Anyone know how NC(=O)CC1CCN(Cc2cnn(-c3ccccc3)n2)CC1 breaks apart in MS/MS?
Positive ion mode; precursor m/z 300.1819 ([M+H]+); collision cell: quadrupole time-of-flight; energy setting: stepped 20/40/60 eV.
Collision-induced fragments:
strong (>30%): 103.0547 158.0720 300.1827
medium (5-30%): 77.0389 283.1564
weak (<5%): 82.0653 131.0607 239.1309
Ion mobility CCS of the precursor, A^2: 174.3
